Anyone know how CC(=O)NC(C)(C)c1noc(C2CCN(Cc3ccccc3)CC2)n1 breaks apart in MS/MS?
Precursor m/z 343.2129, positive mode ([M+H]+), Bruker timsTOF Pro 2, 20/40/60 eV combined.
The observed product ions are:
intense: 91.0546 [C7H7+]; 202.1231; 244.1448 [C14H18N3O+]; 343.2136 [C19H27N4O2+] | moderate: 174.1282 [C12H16N+] | faint: 112.0762; 172.1124 [C12H14N+]
Collision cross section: 178.9
